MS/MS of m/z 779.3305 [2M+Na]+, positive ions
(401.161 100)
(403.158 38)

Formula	C20H27ClN2O3
Instrument	Bruker timsTOF Pro 2
Collision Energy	20/40/60 eV combined
Ccs	277.0
